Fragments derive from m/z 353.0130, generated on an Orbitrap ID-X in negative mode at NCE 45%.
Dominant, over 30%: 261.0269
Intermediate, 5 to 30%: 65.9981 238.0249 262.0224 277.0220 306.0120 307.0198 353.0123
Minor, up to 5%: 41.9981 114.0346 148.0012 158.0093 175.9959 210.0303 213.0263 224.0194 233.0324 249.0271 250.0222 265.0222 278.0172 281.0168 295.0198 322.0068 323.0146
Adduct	[M-H]-
Neutral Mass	354.0212
Formula	C13H5F3N4O5
Fragments	322.0068 C13H3F3N3O4-; 307.0198 C13H4F3N3O3-; 306.0120 C13H3F3N3O3-; 277.0220 C13H4F3N2O2-; 262.0224 C12H3F3N3O-; 261.0269 C13H4F3N2O-; 238.0249 C12H4N3O3-
Neutral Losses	NO2 (a nitro radical) to 307.0198
Groups	nitrile, nitro, benzene ring, pyridine, trifluoromethyl
Smiles	N#Cc1c(C(F)(F)F)c([N+](=O)[O-])c(-c2cccc([N+](=O)[O-])c2)[nH]c1=O
Name	SynuClean-D
